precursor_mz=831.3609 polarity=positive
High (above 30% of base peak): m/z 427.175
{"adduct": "[2M+Na]+", "formula": "C23H24N4O3", "instrument": "Bruker timsTOF Pro 2", "collision_energy": "40 eV", "ccs": "276.6"}
